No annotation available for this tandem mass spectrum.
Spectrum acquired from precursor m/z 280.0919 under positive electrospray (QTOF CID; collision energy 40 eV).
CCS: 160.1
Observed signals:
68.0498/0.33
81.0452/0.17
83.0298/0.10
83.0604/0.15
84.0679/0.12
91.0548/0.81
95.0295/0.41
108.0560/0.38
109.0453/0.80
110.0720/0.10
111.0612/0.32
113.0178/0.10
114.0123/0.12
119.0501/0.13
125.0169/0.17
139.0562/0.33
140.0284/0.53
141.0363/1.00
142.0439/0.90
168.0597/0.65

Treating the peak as [M+H]+ leaves a neutral of 280.0919 - 1.0073 = 279.0846 Da.
Formula: C13H14FN3OS, +1.7 ppm, RDBE 8 (one of 32 candidates at 10 ppm).
Fragment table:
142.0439 C5H8N3S+, loss of C8H7FO
109.0453 C7H6F+, loss of C6H9N3OS; fluorobenzyl
108.0560 C5H6N3+, loss of C8H9FOS
95.0295 C6H4F+, loss of C7H11N3OS
91.0548 C7H7+, loss of C6H8FN3OS
Fragments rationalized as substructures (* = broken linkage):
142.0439 *Sc1nnc(C2CC2)[nH]1
108.0560 *c1nnc(C2CC2)[nH]1
95.0295 *c1ccccc1F
The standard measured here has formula C13H14FN3OS and structure Fc1ccccc1OCCSc1nnc(C2CC2)[nH]1.
